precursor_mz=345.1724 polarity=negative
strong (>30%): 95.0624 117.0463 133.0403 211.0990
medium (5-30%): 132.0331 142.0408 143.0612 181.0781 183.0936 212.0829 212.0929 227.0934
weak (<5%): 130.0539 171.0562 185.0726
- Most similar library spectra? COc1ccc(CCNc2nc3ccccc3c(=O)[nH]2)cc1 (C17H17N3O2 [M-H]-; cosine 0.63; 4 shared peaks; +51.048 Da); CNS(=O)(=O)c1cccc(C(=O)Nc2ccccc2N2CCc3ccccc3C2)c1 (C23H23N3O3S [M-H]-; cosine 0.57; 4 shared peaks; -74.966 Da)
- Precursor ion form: [M-H]-
- What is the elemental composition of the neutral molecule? C21H22N4O
- Assigned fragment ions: 211.0990 C12H11N4-; 133.0403 C7H5N2O-; 132.0331 C7H4N2O-; 117.0463 C7H5N2-; 95.0624 C5H7N2-
- Anyone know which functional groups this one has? amide, aniline nitrogen, benzene ring, pyrazole
- Top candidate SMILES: Cc1[nH]nc(C(=O)Nc2ccccc2N2CCc3ccccc3C2)c1C
- Compound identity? 4,5-dimethyl-N-[2-(1,2,3,4-tetrahydroisoquinolin-2-yl)phenyl]-1H-pyrazole-3-carboxamide
- Instrument: Bruker timsTOF Pro 2
- CE: 60 eV
- Collision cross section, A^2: 189.7
